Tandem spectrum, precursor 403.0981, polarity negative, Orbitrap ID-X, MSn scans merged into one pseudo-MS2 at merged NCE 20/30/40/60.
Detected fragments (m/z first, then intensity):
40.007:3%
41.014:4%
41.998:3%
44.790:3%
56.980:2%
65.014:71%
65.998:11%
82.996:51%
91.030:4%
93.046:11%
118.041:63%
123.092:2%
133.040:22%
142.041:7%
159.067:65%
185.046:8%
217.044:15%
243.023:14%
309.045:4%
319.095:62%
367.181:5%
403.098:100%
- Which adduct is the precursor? [M-H]-
- If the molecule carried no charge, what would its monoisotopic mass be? 404.1055
- Which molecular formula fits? C20H16N6O2S
- Assign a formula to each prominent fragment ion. 319.095 C16H11N6O2-, 217.044 C11H9N2OS-, 133.040 C7H5N2O-, 82.996 C4H3S-, 65.014 C3HN2-
- Candidate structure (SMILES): Nc1c(C(=O)Nc2cccc(NC(=O)c3cccs3)c2)cnn1-c1ccccn1
